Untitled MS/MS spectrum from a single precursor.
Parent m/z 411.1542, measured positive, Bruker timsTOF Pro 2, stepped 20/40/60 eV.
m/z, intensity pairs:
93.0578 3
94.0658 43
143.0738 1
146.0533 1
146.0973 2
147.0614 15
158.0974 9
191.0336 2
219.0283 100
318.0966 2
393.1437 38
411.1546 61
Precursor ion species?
[M+H]+
Uncharged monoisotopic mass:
410.1464
Peak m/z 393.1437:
C23H22FN2OS+
What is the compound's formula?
C23H23FN2O2S
Q: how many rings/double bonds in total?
13
Canonical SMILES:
Cc1cc(C(=O)N2CCC(O)(Cc3ccncc3)CC2)sc1-c1ccc(F)cc1
